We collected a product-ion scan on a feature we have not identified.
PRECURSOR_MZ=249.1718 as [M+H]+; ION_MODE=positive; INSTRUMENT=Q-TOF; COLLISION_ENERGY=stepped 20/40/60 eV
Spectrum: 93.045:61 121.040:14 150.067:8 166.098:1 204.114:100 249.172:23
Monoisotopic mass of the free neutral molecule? 248.1637
Determine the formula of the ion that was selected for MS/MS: C13H21N4O+
Major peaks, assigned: 204.114 C11H14N3O+, 121.040 C6H5N2O+, 93.045 C5H5N2+
Annotate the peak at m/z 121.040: C6H5N2O+
In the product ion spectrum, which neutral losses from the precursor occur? C2H7N (dimethylamine or ethylamine) to 204.114
Provide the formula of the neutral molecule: C13H20N4O
In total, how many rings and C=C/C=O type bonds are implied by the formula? 6
Moieties: amide, tertiary amine, aniline nitrogen, pyridine, piperidine
Any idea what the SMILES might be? CN(C)C1CCCN(C(=O)c2cccc(N)n2)C1
Proposed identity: 6-[3-(dimethylamino)piperidine-1-carbonyl]pyridin-2-amine
